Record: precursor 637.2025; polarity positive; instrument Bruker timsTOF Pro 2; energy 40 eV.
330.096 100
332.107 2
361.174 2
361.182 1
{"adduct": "[2M+Na]+", "formula": "C16H13N5O2"}
